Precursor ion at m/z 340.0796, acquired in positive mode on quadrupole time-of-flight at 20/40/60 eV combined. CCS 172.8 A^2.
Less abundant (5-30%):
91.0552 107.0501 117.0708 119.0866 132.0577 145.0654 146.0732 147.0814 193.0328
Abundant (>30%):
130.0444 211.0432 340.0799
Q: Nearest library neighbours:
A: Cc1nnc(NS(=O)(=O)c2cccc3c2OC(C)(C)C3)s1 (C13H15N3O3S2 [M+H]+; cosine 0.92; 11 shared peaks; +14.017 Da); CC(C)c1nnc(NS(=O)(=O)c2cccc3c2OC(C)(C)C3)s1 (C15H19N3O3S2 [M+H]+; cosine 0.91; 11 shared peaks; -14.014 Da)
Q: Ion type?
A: [M+H]+
Q: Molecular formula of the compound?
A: C14H17N3O3S2
Q: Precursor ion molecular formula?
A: C14H18N3O3S2+
Q: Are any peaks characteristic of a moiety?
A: 91.0552 = benzyl/tropylium
Q: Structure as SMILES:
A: CCc1nnc(NS(=O)(=O)c2cccc3c2OC(C)(C)C3)s1
Q: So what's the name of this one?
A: N-(5-ethyl-1,3,4-thiadiazol-2-yl)-2,2-dimethyl-2,3-dihydro-1-benzofuran-7-sulfonamide
